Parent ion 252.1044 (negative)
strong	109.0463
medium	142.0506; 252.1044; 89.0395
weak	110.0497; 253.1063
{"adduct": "[M-H]-", "formula": "C13H16FNO3", "fragments": "142.0506 C6H8NO3-, 109.0463 C7H6F-, 89.0395 C7H5-", "name": "2-(3-fluorophenyl)-N-[(3-hydroxyoxolan-3-yl)methyl]acetamide", "smiles": "O=C(Cc1cccc(F)c1)NCC1(O)CCOC1", "instrument": "Bruker timsTOF Pro 2", "collision_energy": "stepped 20/40/60 eV", "ccs": "158.2"}
